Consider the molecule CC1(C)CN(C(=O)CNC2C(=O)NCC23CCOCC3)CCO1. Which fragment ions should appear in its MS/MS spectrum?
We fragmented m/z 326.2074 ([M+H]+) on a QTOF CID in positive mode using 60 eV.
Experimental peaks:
126.092   100 [C7H12NO+]
108.081   96 [C7H10N+]
111.068   45 [C6H9NO+]
82.065   32 [C5H8N+]
116.108   19 [C6H14NO+]
79.054   17 [C6H7+]
98.097   14 [C6H12N+]
93.058   11 [C6H7N+]
95.049   10 [C6H7O+]
96.081   8 [C6H10N+]
128.108   8 [C7H14NO+]
109.066   6 [C7H9O+]
Ion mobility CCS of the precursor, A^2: 180.3
